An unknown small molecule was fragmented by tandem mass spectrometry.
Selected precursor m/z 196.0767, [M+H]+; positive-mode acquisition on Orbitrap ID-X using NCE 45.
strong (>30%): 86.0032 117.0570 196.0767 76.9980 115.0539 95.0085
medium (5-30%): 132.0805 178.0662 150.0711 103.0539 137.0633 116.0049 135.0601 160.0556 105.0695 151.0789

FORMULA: C10H10FNO2
SMILES: O=C(O)c1c(F)ccc2c1CNCC2
